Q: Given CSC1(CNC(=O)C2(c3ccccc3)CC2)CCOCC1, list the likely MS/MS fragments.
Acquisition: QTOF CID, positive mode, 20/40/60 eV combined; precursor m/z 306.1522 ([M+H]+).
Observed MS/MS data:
**DOMINANT, over 30%** 117.071 [C9H9+], 258.149 [C16H20NO2+], 115.055 [C9H7+]
**INTERMEDIATE, 5 to 30%** 97.065 [C6H9O+], 145.067 [C7H13OS+], 91.055 [C7H7+], 228.139 [C15H18NO+], 162.092 [C10H12NO+]
CCS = 171.9
